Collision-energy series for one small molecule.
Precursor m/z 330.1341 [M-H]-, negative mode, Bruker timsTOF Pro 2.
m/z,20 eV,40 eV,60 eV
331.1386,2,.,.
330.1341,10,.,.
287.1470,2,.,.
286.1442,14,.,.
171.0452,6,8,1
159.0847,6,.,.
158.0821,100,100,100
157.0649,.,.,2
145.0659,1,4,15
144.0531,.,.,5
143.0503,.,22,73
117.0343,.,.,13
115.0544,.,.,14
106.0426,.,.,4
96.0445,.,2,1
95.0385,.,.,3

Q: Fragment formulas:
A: 286.1442 C17H20NO3-, 158.0821 C7H12NO3-, 145.0659 C10H9O-, 143.0503 C10H7O-, 117.0343 C8H5O-, 115.0544 C9H7-
Q: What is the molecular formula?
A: C18H21NO5
Q: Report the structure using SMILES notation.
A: CC(C(=O)N(CC(=O)O)C1CCOCC1)c1cc2ccccc2o1
